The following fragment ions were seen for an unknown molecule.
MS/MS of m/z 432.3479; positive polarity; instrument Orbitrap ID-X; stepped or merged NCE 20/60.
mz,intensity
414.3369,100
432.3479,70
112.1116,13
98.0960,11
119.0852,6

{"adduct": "[M+H]+", "formula": "C27H45NO3", "smiles": "CC1CCC2N(C1)CC1C3CC4C(CC(O)C5CC(O)CCC54C)C3CCC1C2(C)O", "name": "Peimine", "main_family": "Liliaceae"}
